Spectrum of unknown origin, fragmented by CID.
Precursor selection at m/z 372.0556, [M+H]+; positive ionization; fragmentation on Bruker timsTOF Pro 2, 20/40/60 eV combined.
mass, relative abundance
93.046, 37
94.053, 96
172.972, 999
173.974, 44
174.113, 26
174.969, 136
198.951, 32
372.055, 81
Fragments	172.972 C5H6BrN2+, 94.053 C5H6N2+, 93.046 C5H5N2+
Formula	C14H18BrN3O4
Smiles	COC(=O)CC1(NC(=O)Nc2ccncc2Br)CCOCC1
